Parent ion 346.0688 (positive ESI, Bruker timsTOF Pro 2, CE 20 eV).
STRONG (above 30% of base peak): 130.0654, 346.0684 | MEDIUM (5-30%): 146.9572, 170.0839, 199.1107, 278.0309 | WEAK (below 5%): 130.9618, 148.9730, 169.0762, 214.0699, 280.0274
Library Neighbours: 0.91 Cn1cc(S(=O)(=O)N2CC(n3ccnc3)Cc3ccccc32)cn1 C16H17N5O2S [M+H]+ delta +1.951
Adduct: [M+H]+
Formula: C16H15N3O2S2
Fragments: 278.0309 C13H12NO2S2+, 170.0839 C11H10N2+, 169.0762 C11H9N2+, 146.9572 C4H3O2S2+, 130.0654 C9H8N+
Smiles: O=S(=O)(c1cccs1)N1CC(n2ccnc2)Cc2ccccc21
